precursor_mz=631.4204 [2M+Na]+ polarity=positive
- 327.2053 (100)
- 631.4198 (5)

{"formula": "C18H28N2O2", "instrument": "Bruker timsTOF Pro 2", "collision_energy": "20 eV", "ccs": "262.0"}
